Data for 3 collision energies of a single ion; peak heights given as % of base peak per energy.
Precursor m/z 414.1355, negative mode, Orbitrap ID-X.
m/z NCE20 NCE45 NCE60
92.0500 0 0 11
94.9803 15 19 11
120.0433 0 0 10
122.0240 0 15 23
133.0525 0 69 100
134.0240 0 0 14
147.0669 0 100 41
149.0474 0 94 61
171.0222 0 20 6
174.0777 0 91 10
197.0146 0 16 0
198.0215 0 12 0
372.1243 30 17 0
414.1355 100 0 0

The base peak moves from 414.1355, C18H20N7O3S-, at the lowest energy to 133.0525, C6H5N4-, at the highest.
Q: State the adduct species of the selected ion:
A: [M-H]-
Q: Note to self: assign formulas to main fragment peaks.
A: 372.1243 C16H18N7O2S-; 133.0525 C6H5N4-; 92.0500 C6H6N-
Q: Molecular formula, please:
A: C18H21N7O3S
Q: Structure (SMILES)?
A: CC(=O)Nc1ccc(S(=O)(=O)N2CCN(c3cnn4c(C)nnc4c3)CC2)cc1
Q: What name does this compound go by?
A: N-{4-[(4-{3-METHYL-[1,2,4]TRIAZOLO[4,3-B]PYRIDAZIN-7-YL}PIPERAZIN-1-YL)SULFONYL]PHENYL}ACETAMIDE
